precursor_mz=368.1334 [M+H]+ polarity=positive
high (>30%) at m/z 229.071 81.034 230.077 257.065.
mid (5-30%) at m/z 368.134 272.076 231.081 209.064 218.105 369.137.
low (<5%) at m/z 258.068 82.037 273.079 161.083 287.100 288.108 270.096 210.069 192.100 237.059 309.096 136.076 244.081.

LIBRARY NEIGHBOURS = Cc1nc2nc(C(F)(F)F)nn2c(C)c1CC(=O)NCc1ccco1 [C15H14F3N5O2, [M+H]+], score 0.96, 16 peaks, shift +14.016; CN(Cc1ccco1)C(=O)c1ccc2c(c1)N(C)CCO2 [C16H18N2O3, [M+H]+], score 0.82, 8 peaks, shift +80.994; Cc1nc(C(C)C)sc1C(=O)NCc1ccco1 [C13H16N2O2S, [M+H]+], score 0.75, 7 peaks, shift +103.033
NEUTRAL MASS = 367.1256
CANDIDATE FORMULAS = C16H16F3N5O2 (+1.4 ppm), C16H24F3NOS2 (+2.7 ppm), C13H20ClF6N3 (+3.1 ppm); 90 CHNOPSFCl formulas within 10 ppm
FORMULA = C16H16F3N5O2
FRAGMENTS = 257.065 C10H8F3N4O+; 229.071 C9H8F3N4+; 81.034 C5H5O+
SMILES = Cc1nc2nc(C(F)(F)F)nn2c(C)c1CC(=O)N(C)Cc1ccco1
INSTRUMENT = Bruker timsTOF Pro 2
COLLISION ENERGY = 40 eV
CCS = 182.2
